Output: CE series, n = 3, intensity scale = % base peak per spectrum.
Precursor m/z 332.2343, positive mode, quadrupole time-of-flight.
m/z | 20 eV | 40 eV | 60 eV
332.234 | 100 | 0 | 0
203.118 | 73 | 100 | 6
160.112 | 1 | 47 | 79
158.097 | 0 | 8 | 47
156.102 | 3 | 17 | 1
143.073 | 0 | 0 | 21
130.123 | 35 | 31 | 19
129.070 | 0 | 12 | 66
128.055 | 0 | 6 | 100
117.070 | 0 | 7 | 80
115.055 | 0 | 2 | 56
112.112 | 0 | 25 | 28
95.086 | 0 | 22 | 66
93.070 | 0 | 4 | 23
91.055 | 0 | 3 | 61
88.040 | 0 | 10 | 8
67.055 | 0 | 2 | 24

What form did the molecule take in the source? [M+H]+. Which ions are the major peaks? 203.118 C12H15N2O+, 160.112 C11H14N+, 158.097 C11H12N+, 156.102 C8H14NO2+, 143.073 C10H9N+, 130.123 C7H16NO+, 129.070 C10H9+, 117.070 C9H9+. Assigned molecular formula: C19H29N3O2. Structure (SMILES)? CC1CC(CO)CN(C(=O)NC2CCN(C)C2c2ccccc2)C1.
